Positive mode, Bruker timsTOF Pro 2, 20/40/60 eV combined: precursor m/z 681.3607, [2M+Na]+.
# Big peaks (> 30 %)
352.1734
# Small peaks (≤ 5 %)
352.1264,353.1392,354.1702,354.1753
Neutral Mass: 329.1852
Formula: C17H23N5O2
